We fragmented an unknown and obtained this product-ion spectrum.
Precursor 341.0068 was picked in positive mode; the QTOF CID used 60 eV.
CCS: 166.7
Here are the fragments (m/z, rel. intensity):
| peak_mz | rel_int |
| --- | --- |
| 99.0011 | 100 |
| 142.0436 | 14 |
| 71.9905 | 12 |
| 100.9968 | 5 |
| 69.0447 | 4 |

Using [M+H]+, the arithmetic 341.0068 - 1.0073 gives 339.9995 Da for M.
Allowing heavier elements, C12H13BrN4OS fits at +0.5 ppm (RDBE 8).
Diagnostic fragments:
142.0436 C5H8N3S+, loss of C7H6BrNO
99.0011 C3H3N2S+, loss of C9H11BrN2O
69.0447 C3H5N2+, loss of C9H9BrN2OS
Substructure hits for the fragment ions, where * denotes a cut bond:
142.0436 *CN(C)c1nnc(C)s1
99.0011 *c1nnc(C)s1
Record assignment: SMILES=Cc1nnc(N(C)CC(=O)Nc2ccccc2Br)s1; formula=C12H13BrN4OS
